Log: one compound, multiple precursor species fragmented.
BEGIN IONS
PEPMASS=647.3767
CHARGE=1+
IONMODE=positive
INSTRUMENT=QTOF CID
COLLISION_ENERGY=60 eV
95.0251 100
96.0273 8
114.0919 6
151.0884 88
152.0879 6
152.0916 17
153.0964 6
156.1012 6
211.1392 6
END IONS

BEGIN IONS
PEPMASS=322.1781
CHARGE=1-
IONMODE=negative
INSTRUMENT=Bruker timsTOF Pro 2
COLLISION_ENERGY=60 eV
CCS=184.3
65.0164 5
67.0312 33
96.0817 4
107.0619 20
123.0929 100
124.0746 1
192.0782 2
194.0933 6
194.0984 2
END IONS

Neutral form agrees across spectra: 323.1847 from 647.3767 as [2M+H]+; 323.1854 from 322.1781 as [M-H]-.
{"formula": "C16H25N3O4", "fragments": "from the [2M+H]+ precursor, 156.1012 C8H14NO2+; 151.0884 C8H11N2O+; 114.0919 C6H12NO+; 95.0251 C4H3N2O+", "smiles": "CC(C)(C)n1cc(C(=O)N(CCC(=O)O)C2CCOCC2)cn1", "name": "3-[1-(1-tert-butyl-1H-pyrazol-4-yl)-N-(oxan-4-yl)formamido]propanoic acid"}
